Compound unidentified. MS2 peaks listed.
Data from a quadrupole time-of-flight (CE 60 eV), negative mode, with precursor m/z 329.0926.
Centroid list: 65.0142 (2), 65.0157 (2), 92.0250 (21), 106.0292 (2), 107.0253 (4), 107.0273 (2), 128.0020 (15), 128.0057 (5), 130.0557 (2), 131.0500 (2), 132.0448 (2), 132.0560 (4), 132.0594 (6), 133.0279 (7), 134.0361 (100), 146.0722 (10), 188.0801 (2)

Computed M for [M-H]-: 329.0926 + 1.0073 = 330.0999
At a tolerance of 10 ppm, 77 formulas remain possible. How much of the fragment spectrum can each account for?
C8H14F4N8S +0.2 ppm, 100%
C12H18N4O5S +0.3 ppm, 100%
C10H12F2N8O3 -0.5 ppm, 100%
C15H15ClN6O +0.9 ppm, 97%
Fragment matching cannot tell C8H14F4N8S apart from C15H15ClN6O; the correct formula is C15H15ClN6O (+0.9 ppm, RDBE 11).
Fragments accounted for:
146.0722 C8H8N3-, loss of C7H6ClN3O
134.0361 C6H4N3O-, loss of C9H10ClN3
132.0560 C7H6N3-, loss of C8H8ClN3O
128.0020 C4H3ClN3-, loss of C11H11N3O
92.0250 C4H2N3-, loss of C11H12ClN3O
Conclusion: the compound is O=c1[nH]c2cccnc2n1C1CCN(c2ncncc2Cl)CC1, formula C15H15ClN6O.
